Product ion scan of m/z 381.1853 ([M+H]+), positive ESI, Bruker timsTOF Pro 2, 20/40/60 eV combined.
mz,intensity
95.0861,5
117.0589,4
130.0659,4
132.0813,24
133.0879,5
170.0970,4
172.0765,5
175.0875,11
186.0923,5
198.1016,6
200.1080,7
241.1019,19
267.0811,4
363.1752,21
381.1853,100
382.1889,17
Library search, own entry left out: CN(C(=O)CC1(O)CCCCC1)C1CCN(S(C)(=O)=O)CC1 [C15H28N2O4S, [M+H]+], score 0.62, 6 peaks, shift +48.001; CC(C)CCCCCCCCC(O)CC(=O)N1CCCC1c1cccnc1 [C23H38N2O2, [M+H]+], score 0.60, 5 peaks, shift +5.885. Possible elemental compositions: C19H28N2O4S (+2.7 ppm), C22H25ClN4 (+3.3 ppm), C19H31ClF2OS (+7.4 ppm); 78 CHNOPSFCl formulas within 10 ppm. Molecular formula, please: C19H28N2O4S. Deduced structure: CN(C)S(=O)(=O)c1ccc2c(c1)N(C(=O)C1CCOC1C(C)C)CCC2.
